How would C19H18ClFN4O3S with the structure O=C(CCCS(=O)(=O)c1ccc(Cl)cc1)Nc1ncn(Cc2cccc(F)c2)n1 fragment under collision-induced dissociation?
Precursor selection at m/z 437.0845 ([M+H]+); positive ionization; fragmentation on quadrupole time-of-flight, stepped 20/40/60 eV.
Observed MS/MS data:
> 30 %: 109.045 193.089 217.009 245.004 437.085
5–30 %: 111.000 139.001 158.967 174.962
≤ 5 %: 83.030
Ion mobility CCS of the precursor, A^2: 204.6
